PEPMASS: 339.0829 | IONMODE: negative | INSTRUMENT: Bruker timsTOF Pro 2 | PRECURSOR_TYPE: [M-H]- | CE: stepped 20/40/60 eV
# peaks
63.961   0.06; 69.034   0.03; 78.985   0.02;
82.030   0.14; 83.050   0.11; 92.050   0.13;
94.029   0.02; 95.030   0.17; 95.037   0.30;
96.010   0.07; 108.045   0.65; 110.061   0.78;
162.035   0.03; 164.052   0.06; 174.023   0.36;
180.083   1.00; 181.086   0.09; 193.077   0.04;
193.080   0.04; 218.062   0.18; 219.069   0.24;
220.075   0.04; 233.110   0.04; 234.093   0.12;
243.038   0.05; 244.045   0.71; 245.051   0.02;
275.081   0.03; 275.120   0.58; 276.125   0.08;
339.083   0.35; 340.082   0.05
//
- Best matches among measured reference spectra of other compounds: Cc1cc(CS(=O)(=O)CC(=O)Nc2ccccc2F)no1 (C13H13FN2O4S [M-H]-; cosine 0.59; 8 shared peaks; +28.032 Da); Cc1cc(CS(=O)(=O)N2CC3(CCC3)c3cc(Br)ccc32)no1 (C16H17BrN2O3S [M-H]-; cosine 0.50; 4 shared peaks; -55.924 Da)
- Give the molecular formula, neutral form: C15H17FN2O4S
- Which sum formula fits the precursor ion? C15H16FN2O4S-
- 2D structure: c1c(CS(=O)(=O)CC(=O)NC(C)c2ccc(F)cc2)noc1C
